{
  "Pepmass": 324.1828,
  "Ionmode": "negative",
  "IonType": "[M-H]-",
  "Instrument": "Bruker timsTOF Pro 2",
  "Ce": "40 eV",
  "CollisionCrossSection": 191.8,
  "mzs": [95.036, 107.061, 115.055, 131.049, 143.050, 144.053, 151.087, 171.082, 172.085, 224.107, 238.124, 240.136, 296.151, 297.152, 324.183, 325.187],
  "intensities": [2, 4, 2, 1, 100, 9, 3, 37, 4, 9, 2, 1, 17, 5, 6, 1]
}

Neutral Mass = 325.1903
Precursor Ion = C18H22N5O-
Formula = C18H23N5O
Groups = amide, benzene ring, piperidine
Smiles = Cc1ccccc1C1(C(=O)N2CCCC(c3nnn[nH]3)C2)CCC1
